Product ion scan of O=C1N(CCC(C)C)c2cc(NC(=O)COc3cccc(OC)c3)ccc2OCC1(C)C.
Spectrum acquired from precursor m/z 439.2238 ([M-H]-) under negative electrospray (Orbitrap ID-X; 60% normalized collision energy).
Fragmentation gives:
intense (over 30%): m/z 123.0446 [C7H7O2-] / 161.0349
moderate (5 to 30%): m/z 108.0210 [C6H4O2-] / 175.0141 / 231.0765 [C12H11N2O3-] / 254.0689 [C14H10N2O3-]
faint (up to 5%): m/z 149.0111 / 205.0729 / 310.1315 [C18H18N2O3-]
